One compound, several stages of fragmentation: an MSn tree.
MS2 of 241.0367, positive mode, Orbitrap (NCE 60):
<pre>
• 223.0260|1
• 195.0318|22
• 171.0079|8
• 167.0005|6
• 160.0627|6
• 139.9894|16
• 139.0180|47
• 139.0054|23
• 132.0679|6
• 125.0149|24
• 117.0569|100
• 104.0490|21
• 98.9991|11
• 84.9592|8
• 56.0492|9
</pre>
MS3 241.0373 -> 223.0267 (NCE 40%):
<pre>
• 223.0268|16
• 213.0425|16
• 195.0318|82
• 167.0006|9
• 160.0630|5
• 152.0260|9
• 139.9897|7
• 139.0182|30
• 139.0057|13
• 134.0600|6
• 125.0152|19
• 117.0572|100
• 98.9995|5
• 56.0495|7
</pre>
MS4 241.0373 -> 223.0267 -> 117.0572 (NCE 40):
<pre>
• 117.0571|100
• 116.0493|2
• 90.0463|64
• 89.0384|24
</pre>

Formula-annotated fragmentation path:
C10H10ClN2O3+ -(H2O)-> C10H8ClN2O2+ -(C2HClNO2)-> C8H7N+
Question: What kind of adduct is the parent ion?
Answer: [M+H]+
Question: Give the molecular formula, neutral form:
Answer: C10H9ClN2O3
Question: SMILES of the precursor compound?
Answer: O=C(O)c1cc(N2CCNC2=O)ccc1Cl
